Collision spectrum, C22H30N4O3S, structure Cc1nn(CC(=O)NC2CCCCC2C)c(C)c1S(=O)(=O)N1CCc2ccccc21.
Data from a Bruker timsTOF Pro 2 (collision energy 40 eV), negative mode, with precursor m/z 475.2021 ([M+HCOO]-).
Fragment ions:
- 290.097 | 1.00 [C14H16N3O2S-]
- 173.039 | 0.40 [C6H9N2O2S-]
- 172.031 | 0.30 [C6H8N2O2S-]
- 429.195 | 0.14 [C22H29N4O3S-]
- 171.024 | 0.07 [C6H7N2O2S-]
- 312.139 | 0.04 [C14H22N3O3S-]
- 276.081 | 0.04 [C13H14N3O2S-]
- 109.077 | 0.03 [C6H9N2-]
- 108.069 | 0.03 [C6H8N2-]
- 226.134 | 0.03
- 107.061 | 0.02 [C6H7N2-]
Collision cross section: 210.1
